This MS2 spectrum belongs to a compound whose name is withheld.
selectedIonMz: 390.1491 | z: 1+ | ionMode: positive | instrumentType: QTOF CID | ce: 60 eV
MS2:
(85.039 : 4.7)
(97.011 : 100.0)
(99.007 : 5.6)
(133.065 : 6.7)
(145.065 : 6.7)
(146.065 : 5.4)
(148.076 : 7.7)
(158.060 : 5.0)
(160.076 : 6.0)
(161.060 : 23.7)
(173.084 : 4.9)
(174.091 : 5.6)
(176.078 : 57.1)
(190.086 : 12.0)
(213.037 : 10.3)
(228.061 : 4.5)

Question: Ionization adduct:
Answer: [M+H]+
Question: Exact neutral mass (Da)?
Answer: 389.1409
Question: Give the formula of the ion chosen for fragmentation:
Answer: C19H24N3O4S+
Question: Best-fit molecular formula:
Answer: C19H23N3O4S
Question: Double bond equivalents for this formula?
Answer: 10
Question: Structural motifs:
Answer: amide, methoxy, tertiary amine, urea, benzene ring, thiophene
Question: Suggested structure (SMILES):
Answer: CNC(=O)NC(=O)CN1CCc2cc(OC)c(OC)cc2C1c1cccs1
